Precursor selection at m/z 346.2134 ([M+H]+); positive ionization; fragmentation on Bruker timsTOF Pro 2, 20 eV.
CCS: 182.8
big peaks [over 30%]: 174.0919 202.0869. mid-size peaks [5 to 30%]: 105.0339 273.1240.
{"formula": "C19H27N3O3", "rdbe": "8", "smiles": "CCN(CC)C(=O)CN(C)C(=O)C1CCCN1C(=O)c1ccccc1", "name": "2-[1-(1-benzoylpyrrolidin-2-yl)-N-methylformamido]-N,N-diethylacetamide"}
